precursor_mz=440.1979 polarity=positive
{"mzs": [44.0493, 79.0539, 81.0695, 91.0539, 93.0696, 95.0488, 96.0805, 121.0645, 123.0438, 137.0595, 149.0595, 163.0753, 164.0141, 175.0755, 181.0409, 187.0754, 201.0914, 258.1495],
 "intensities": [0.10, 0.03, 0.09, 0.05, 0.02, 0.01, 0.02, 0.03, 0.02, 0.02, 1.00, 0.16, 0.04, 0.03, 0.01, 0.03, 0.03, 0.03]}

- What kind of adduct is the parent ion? [M+H]+
- Neutral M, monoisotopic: 439.1907
- Formula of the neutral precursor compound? C24H26FN3O4
- rdbe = 13
- Which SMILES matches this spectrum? N(C(=O)N1CC2(CCCC2)c2cc3c(cc2C1C)OCCO3)c1ccc(F)c(C(N)=O)c1
- Instrument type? Orbitrap ID-X
- Which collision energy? NCE 60%
